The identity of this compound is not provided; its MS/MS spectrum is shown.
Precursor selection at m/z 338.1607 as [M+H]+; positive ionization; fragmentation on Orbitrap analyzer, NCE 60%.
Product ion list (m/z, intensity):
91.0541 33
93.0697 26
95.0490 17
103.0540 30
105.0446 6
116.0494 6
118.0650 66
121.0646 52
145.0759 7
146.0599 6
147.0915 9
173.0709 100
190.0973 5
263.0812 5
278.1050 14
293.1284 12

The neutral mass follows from [M+H]+ as 338.1607 - 1.0073 = 337.1534 Da.
For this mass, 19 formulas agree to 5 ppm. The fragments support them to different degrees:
C13H20ClN9 +1.2 ppm, 73%
C18H19N5O2 -1.3 ppm, 100%
C9H21FN9O2P -1.7 ppm, 95%
C15H20FN5O3 -4.7 ppm, 100%
Result: C18H19N5O2 (-1.3 ppm, RDBE 12). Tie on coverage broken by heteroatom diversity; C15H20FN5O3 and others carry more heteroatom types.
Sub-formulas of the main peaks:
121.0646 C8H9O+, loss of C10H11N5O
118.0650 C8H8N+, loss of C10H12N4O2
103.0540 C8H7+, loss of C10H13N5O2
93.0697 C7H9+, loss of C11H11N5O2
91.0541 C7H7+, loss of C11H13N5O2; benzyl/tropylium
Answer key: EiM08-39695 (C18H19N5O2); SMILES Cc1ccc(C(=O)NCCc2ccc(O)cc2)c(-n2cnnn2)c1C
